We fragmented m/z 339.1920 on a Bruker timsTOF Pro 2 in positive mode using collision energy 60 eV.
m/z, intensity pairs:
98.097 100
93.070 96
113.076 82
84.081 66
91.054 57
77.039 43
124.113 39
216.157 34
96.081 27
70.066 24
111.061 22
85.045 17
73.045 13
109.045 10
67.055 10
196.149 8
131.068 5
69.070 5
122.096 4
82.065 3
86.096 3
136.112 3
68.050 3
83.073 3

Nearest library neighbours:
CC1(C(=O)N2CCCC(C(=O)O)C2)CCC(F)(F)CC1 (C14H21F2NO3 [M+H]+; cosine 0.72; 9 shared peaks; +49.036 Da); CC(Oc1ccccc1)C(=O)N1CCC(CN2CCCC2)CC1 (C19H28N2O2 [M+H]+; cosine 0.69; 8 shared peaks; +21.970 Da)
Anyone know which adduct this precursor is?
[M+H]+
Determine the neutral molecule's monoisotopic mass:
338.1840
What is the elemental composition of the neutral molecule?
C15H28F2N2O2S
How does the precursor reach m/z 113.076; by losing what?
C8H19FN2O2S
What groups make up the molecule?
tertiary amine; sulfonamide; piperidine
Output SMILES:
CCS(=O)(=O)N(C)C1CCN(CC2CCC(F)(F)CC2)CC1
Identity:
N-{1-[(4,4-difluorocyclohexyl)methyl]piperidin-4-yl}-N-methylethane-1-sulfonamide
